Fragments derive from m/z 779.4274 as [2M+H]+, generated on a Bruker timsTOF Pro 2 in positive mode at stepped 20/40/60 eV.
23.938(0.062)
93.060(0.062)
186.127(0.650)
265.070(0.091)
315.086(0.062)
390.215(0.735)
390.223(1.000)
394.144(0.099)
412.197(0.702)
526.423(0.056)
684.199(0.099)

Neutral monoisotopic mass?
389.2103
What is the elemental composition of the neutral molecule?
C24H27N3O2
Key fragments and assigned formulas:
186.127 C13H16N+
From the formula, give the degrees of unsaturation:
13
SMILES:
Cc1cc(=O)c(C(=O)Nc2c(C(C)C)cccc2C(C)C)nn1-c1ccccc1
Proper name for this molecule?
N-[2,6-bis(propan-2-yl)phenyl]-6-methyl-4-oxo-1-phenyl-1,4-dihydropyridazine-3-carboxamide
